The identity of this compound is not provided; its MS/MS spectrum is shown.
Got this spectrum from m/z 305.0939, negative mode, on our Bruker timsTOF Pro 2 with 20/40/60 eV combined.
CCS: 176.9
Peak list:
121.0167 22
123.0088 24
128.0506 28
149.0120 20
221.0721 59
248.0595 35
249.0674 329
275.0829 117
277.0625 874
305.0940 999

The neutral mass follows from [M-H]- as 305.0939 + 1.0073 = 306.1012 Da.
Mass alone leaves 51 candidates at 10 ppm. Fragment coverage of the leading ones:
C11H19F4O3P +1.2 ppm, 94%
C9H16FN6O3P +2.0 ppm, 100%
C18H14N2O3 +2.4 ppm, 100%
C8H12F2N8O3 +3.7 ppm, 100%
C10H18N4O5S +4.5 ppm, 98%
Result: C18H14N2O3 (+2.4 ppm, RDBE 13). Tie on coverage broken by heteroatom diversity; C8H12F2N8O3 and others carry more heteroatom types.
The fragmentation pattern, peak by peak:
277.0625 C16H9N2O3-, loss of ethylene (C2H4)
275.0829 C17H11N2O2-, loss of formaldehyde (CH2O)
249.0674 C15H9N2O2-, loss of C3H4O
248.0595 C15H8N2O2-, loss of C3H5O
The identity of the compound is O=C(Nc1ccc2c(c1)OCCO2)c1ccc2ncccc2c1, formula C18H14N2O3.
